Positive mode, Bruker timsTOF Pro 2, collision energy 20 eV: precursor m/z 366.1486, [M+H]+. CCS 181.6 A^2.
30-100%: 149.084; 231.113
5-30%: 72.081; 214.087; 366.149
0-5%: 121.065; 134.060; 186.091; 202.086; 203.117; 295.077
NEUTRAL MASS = 365.1409
PRECURSOR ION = C17H24N3O4S+
FORMULA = C17H23N3O4S
RDBE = 8
GROUPS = methoxy; tertiary amine; sulfonamide; benzene ring; pyrrolidine
SMILES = COc1ccc(C(CNS(=O)(=O)Cc2ccon2)N2CCCC2)cc1
